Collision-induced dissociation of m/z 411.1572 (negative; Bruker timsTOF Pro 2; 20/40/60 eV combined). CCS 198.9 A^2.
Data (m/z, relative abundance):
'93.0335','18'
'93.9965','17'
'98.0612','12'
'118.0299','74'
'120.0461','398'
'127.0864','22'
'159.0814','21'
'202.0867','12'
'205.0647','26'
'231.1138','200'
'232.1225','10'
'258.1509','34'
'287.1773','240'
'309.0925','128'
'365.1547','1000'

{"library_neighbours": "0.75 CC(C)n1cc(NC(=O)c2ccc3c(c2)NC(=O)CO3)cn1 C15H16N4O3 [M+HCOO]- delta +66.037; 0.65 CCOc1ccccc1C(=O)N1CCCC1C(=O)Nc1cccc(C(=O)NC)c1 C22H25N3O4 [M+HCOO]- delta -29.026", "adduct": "[M+HCOO]-", "candidate_formulas": "C9H25F3N8S2 (-1.6 ppm), C13H26F4N2O3S (-2.8 ppm), C18H26N2O4S (-6.4 ppm), C14H19FN8O3 (+7.1 ppm), C15H27ClN2O6 (+8.8 ppm); 78 CHNOPSFCl formulas within 10 ppm", "formula": "C18H26N2O4S", "precursor_ion": "C19H27N2O6S-", "smiles": "O=S(C)(=O)N1CCCC(C(=O)NC2CC(C)(C)Oc3ccccc32)C1"}
